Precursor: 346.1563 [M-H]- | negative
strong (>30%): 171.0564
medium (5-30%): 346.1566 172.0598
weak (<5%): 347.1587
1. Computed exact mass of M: 347.1634
2. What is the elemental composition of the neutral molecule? C21H21N3O2
3. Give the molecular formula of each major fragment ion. 171.0564 C10H7N2O-
4. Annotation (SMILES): O=C(NCc1cccc2cc[nH]c12)N1CCC2(C1)OCc1ccccc12
5. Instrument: Bruker timsTOF Pro 2
6. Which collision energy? 20 eV
7. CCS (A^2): 181.8
